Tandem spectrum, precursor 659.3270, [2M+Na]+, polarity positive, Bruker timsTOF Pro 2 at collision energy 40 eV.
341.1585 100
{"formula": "C16H22N4O3", "precursor_ion": "C32H44N8NaO6+"}
